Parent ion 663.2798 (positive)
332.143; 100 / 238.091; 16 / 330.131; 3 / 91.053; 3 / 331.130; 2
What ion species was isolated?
[2M+H]+
Empirical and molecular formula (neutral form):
C17H21N3O2S
Suggested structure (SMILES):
O=S(=O)(c1cccc(CNc2ccccn2)c1)N1CCCCC1
Instrument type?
Bruker timsTOF Pro 2
Energy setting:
20/40/60 eV combined
CCS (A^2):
242.8
